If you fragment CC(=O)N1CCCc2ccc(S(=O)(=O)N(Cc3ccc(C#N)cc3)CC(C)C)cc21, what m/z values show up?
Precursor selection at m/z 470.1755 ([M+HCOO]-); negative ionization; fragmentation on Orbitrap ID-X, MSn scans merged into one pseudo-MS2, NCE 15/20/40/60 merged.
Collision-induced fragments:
44.9977	100
238.0542	50	C11H12NO3S-
174.0923	30	C11H12NO-
41.0031	6	C2HO-
424.1720	4	C23H26N3O3S-
84.0455	4	C4H6NO-
132.0819	3	C9H10N-
